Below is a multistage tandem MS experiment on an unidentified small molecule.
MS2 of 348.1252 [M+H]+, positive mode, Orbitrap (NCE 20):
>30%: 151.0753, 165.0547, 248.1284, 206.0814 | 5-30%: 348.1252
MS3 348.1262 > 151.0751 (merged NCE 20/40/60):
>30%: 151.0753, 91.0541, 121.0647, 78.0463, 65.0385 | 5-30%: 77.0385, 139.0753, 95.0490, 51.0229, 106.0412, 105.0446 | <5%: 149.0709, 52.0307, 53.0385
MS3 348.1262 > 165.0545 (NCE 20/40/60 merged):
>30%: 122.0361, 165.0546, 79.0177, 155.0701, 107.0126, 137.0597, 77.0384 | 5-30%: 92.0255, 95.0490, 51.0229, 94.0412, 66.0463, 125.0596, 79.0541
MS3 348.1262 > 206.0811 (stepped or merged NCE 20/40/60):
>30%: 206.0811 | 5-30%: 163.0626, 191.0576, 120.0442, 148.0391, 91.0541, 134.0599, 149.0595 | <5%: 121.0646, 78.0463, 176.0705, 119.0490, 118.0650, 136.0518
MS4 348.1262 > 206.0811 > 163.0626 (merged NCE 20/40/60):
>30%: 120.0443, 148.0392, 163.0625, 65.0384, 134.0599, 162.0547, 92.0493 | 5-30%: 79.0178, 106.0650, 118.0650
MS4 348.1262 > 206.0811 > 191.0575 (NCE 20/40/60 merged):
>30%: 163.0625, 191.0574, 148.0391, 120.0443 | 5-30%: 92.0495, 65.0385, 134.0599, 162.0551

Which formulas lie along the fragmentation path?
C18H22NO4S+ -(C9H13NOS)-> C9H9O3+
C18H22NO4S+ -(C7H10OS)-> C11H12NO3+ -(C2H3O)-> C9H9NO2+
C18H22NO4S+ -(C7H10OS)-> C11H12NO3+ -(CH3)-> C10H9NO3+
1. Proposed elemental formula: C18H21NO4S
2. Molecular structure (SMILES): COc1cc(OC)cc(C(=O)N2CCC(Oc3ccsc3)CC2)c1
